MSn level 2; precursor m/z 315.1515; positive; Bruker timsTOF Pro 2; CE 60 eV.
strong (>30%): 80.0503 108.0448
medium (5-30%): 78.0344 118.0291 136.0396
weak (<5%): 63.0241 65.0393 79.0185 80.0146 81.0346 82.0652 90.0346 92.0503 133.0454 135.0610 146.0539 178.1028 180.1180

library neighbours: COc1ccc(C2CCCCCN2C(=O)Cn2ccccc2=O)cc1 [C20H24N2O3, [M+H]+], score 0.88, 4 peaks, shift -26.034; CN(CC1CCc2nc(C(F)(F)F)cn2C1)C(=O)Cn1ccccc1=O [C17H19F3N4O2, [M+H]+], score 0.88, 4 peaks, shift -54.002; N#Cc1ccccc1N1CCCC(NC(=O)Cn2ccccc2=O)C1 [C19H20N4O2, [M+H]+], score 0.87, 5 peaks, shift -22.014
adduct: [M+H]+
formula: C18H19FN2O2
fragments: 136.0396 C7H6NO2+, 135.0610 C9H8F+, 118.0291 C7H4NO+, 108.0448 C6H6NO+
rdbe: 10
smiles: O=C(O)c1cncc(CN2CCC(c3cccc(F)c3)CC2)c1
